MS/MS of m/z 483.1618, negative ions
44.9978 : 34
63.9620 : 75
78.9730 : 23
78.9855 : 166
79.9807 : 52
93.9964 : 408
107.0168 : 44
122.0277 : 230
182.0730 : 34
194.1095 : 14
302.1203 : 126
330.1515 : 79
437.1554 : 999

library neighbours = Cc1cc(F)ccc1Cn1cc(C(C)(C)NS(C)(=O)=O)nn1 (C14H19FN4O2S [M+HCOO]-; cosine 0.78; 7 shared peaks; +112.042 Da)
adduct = [M+HCOO]-
formula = C21H30N2O4S2
class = Benzenoids > Benzene and substituted derivatives > Biphenyls and derivatives
smiles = O=S(C)(=O)NCCc1ccc(-c2ccc(C(C)CNS(=O)(=O)C(C)C)cc2)cc1
name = Mibampator
instrument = Orbitrap ID-X
collision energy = NCE 15/20/60 merged
